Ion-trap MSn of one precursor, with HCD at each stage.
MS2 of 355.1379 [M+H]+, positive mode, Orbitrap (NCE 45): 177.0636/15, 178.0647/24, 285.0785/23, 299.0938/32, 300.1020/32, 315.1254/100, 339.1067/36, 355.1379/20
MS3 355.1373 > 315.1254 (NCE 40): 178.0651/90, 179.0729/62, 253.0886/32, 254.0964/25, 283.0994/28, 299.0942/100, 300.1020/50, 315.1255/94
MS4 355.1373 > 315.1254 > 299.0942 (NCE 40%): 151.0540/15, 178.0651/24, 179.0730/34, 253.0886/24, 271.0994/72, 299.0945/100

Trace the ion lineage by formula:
C16H18F3N4O2+ -(F2H2)-> C16H16FN4O2+ -(CH4)-> C15H12FN4O2+
Question: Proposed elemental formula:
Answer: C16H17F3N4O2
Question: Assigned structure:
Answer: COc1ccc(Nc2ncc(C(F)(F)F)c(NC3CC3)n2)cc1OC
